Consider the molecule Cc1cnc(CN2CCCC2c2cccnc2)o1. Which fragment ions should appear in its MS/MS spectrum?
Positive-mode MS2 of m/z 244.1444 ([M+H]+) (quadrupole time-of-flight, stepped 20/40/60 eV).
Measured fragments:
80.050 4 C5H6N+
84.045 3 C4H6NO+
90.047 2 C7H6+
92.050 4 C6H6N+
93.058 3 C6H7N+
96.045 10 C5H6NO+
103.054 2 C8H7+
115.055 2 C9H7+
117.058 34 C8H7N+
118.065 11 C8H8N+
130.066 41 C9H8N+
132.081 26 C9H10N+
149.108 6 C9H13N2+
161.108 100 C10H13N2+
244.145 16 C14H18N3O+
